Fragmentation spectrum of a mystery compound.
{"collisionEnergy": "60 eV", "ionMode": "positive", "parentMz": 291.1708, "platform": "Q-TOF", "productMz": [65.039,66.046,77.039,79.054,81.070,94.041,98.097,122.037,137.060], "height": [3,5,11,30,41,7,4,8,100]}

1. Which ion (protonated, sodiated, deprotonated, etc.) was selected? [M+H]+
2. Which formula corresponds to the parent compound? C16H22N2O3
3. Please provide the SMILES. CCc1oc(C(=O)N2CC(=O)NC3CCCCC32)cc1C
4. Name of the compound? 4-(5-ethyl-4-methylfuran-2-carbonyl)-decahydroquinoxalin-2-one
